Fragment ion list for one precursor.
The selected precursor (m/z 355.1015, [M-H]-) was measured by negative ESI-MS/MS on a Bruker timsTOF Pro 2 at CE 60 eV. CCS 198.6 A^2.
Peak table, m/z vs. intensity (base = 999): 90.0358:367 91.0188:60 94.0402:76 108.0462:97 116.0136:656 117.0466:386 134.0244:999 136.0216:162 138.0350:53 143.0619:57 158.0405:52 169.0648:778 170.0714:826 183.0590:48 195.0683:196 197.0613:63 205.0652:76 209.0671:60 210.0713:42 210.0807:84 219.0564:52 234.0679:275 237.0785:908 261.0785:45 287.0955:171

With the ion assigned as [M-H]-, the free molecule has mass 355.1015 + 1.0073 = 356.1088.
Accurate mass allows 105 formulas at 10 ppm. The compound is C18H14F2N4O2 (+0.8 ppm, 13 rings plus double bonds).
Main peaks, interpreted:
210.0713 C14H9FN-, loss of C4H4FN3O2
197.0613 C13H9O2-, loss of C5H4F2N4
170.0714 C10H8N3-, loss of C8H5F2NO2
134.0244 C7H4NO2-, loss of C11H9F2N3
116.0136 C7H2NO-, loss of C11H11F2N3O
94.0402 C4H4N3-, loss of C14H9F2NO2
91.0188 C6H3O-, loss of C12H10F2N4O
The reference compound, O=C(Nc1cccc(OC(F)F)c1)c1ccc(Nc2ncccn2)cc1, has the formula C18H14F2N4O2.
